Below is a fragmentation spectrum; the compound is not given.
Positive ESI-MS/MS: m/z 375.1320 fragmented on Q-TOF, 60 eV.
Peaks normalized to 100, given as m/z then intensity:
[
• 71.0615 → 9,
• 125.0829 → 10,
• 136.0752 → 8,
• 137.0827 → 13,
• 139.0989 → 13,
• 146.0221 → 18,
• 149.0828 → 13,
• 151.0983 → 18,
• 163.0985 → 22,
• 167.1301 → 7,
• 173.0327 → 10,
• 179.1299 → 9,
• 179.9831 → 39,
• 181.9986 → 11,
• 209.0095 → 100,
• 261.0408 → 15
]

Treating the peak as [M+H]+ leaves a neutral of 375.1320 - 1.0073 = 374.1247 Da.
118 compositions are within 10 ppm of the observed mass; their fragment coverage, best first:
C15H18ClF3N6 +3.7 ppm, 97%
C15H23FN4O2S2 +0.2 ppm, 92%
C11H19F4N6O2P +1.1 ppm, 92%
Fragment-based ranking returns C15H18ClF3N6; error = +3.7 ppm, RDBE = 8.
Which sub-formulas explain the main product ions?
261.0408 C11H9ClF3N2+, loss of C4H10N4
209.0095 C7H5ClF3N2+, loss of C8H14N4
179.9831 C6H2ClF3N+, loss of C9H17N5
163.0985 C8H11N4+, loss of C7H8ClF3N2
151.0983 C7H11N4+, loss of C8H8ClF3N2
149.0828 C7H9N4+, loss of C8H10ClF3N2
137.0827 C6H9N4+, loss of C9H10ClF3N2
Verdict: CN(C)c1n[nH]c(C2CCN(c3ncc(C(F)(F)F)cc3Cl)CC2)n1 (formula C15H18ClF3N6).
